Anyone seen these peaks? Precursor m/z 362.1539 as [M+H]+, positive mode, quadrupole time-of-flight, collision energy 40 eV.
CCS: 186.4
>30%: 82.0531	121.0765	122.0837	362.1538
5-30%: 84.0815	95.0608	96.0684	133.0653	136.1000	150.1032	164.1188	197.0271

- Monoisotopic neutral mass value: 361.1460
- m/z 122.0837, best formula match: C7H10N2+
- Proposed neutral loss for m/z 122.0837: C11H14NO3S
- What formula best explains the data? C18H23N3O3S
- Structural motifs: sulfonamide; benzene ring; imidazole
- Any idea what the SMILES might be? CC1Cc2cc(S(=O)(=O)N(C)CC3CCc4nccn4C3)ccc2O1
